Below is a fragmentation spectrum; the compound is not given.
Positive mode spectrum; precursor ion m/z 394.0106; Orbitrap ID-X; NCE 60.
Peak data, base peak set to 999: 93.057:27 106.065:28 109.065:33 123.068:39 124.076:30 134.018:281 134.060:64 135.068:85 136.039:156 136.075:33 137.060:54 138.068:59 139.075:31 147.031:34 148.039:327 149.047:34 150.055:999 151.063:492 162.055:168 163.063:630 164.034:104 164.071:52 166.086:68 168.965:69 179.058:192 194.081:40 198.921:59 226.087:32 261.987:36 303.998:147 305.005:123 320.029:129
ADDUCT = [M+H]+
FRAGMENTS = 163.063 C9H9NO2+, 151.063 C8H9NO2+, 150.055 C8H8NO2+, 148.039 C8H6NO2+, 134.018 C8H6S+
FORMULA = C17H16BrNO3S
RDBE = 10
GROUPS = lactam; methoxy; thioether; benzene ring; aryl bromide
SMILES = COc1ccc(N2C(=O)CSC2c2cccc(Br)c2)c(OC)c1
